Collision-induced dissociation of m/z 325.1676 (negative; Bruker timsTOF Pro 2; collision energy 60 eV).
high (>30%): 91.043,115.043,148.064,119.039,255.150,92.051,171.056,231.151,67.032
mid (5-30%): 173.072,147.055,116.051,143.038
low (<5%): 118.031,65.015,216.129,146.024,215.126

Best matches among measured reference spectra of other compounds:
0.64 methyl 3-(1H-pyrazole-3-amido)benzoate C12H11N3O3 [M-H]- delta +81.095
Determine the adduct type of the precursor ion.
[M-H]-
So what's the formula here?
C18H22N4O2
Note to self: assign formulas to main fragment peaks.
231.151 C14H19N2O-; 173.072 C10H9N2O-; 171.056 C10H7N2O-; 148.064 C8H8N2O-; 115.043 C8H5N-; 92.051 C6H6N-; 91.043 C6H5N-; 67.032 C3H3N2-
Resolved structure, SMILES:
CN(C(=O)c1ccc(NC(=O)c2cc[nH]n2)cc1)C1CCCCC1
